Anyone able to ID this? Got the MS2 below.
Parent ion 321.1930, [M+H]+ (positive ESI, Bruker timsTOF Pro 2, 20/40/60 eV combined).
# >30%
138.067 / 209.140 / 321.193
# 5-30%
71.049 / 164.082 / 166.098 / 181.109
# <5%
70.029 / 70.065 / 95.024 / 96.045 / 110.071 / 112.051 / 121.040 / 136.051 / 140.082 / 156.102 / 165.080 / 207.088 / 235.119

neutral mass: 320.1848
precursor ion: C16H25N4O3+
fragments: 209.140 C10H17N4O+; 181.109 C8H13N4O+; 166.098 C8H12N3O+; 164.082 C8H10N3O+; 138.067 C6H8N3O+; 96.045 C5H6NO+; 95.024 C4H3N2O+; 71.049 C4H7O+
formula: C16H24N4O3
rdbe: 7
groups: amide; aniline nitrogen; piperazine; pyrimidine
smiles: CCOc1ccnc(N2CCN(C(=O)CC3CCCO3)CC2)n1
